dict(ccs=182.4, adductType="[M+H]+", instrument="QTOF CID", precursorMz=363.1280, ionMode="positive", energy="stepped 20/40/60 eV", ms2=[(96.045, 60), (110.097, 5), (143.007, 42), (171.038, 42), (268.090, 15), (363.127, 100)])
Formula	C19H20ClFN2O2
Rdbe	10
Groups	amide, benzene ring, pyridine, pyrrolidine, aryl fluoride, aryl chloride
Smiles	CC(C)(C(=O)N1CCC(Oc2cccnc2)C1)c1ccc(Cl)cc1F
